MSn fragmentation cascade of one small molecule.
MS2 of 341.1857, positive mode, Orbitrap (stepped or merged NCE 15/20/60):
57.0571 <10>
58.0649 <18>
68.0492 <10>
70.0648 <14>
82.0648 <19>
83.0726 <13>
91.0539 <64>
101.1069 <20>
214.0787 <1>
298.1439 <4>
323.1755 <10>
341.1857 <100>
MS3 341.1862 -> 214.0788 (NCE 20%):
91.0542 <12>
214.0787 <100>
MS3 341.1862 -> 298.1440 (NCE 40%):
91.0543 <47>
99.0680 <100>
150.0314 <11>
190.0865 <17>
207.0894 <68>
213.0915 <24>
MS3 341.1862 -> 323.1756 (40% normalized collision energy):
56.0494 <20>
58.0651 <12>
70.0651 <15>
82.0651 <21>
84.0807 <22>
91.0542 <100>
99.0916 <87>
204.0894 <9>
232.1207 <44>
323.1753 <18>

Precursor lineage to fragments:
C20H25N2O3+ -(C2H5N)-> C18H20NO3+
C20H25N2O3+ -(H2O)-> C20H23N2O2+
Adduct: [M+H]+
Formula: C20H24N2O3
Smiles: c1(COc2ccc(OCC(=O)N3CCCNCC3)cc2)ccccc1
